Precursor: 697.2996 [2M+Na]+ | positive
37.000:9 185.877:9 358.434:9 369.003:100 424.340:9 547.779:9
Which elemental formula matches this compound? C18H19N5O2. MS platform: Bruker timsTOF Pro 2. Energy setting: 20 eV. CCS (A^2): 250.7.
